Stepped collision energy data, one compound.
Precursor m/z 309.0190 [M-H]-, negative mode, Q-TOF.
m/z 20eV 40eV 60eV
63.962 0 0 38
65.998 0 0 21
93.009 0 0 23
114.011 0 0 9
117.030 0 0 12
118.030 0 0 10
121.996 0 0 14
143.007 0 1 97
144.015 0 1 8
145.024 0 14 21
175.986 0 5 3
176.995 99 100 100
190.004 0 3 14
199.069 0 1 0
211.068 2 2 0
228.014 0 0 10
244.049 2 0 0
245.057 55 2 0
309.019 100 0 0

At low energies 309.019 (C10H11F2N2O3S2-) dominates the spectrum; 176.995 (C5H3F2N2OS-) does so at high energies.
{"fragments": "245.057 C10H11F2N2OS-, 176.995 C5H3F2N2OS-, 145.024 C5H6FN2S-, 143.007 C5HF2N2O-, 93.009 C4HN2O-, 63.962 O2S-", "formula": "C10H12F2N2O3S2", "smiles": "O=S1(=O)CC(CCSc2nc(O)cc(C(F)F)n2)C1"}
